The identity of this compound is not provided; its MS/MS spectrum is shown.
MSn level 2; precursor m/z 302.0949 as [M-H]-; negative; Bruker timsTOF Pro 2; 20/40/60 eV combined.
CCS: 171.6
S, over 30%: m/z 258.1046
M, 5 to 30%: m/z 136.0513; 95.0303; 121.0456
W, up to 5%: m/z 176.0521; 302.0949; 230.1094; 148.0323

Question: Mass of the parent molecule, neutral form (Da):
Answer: 303.1019
Question: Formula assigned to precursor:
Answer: C15H13FN3O3-
Question: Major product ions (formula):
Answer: 258.1046 C14H13FN3O-, 136.0513 C6H6N3O-, 95.0303 C6H4F-
Question: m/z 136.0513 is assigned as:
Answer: C6H6N3O-
Question: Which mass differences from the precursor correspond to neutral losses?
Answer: CO2 (carbon dioxide) to 258.1046
Question: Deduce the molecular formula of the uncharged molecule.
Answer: C15H14FN3O3
Question: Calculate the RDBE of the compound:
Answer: 10
Question: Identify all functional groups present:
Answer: lactone; amide; benzene ring; pyrazole; aryl fluoride
Question: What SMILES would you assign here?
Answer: Cc1n[nH]c(C)c1NC(=O)C1Cc2ccc(F)cc2C(=O)O1
